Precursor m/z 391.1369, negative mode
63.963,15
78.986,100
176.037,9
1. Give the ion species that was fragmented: [M+HCOO]-
2. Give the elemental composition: C15H26N2O3S2
3. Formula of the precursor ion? C16H27N2O5S2-
4. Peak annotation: 176.037 C6H10NO3S-; 78.986 CH3O2S-; 63.963 O2S-
5. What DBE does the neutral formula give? 4
6. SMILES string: CS(=O)(=O)CCC(C)NC(=O)NC(c1cccs1)C(C)(C)C
7. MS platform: Bruker timsTOF Pro 2
8. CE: 40 eV
9. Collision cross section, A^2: 191.0
